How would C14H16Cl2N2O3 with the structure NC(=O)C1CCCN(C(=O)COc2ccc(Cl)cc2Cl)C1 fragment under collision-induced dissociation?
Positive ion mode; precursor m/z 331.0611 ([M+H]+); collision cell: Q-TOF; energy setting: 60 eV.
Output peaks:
Intermediate (5-30%): 108.9844 [C6H2Cl+]	82.0657 [C5H8N+]	126.0922 [C7H12NO+]	172.9674	112.0077 [C6H5Cl+]	96.0814 [C6H10N+]	174.9725 [C7H5Cl2O+] | Dominant (>30%): 144.9613 [C6H3Cl2+]	111.0002 [C6H4Cl+]	84.0813 [C5H10N+]	94.0655 [C6H8N+]	146.9765 [C6H5Cl2+]
